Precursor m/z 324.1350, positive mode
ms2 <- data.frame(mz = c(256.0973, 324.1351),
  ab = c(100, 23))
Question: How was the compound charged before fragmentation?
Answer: [M+H]+
Question: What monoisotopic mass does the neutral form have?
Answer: 323.1270
Question: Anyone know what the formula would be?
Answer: C18H17N3O3
Question: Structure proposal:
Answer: c1(C(=O)N2CCCC2Cn2cccn2)cc(=O)c2ccccc2o1
Question: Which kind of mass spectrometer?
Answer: Bruker timsTOF Pro 2
Question: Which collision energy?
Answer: 20 eV
Question: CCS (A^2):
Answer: 178.9
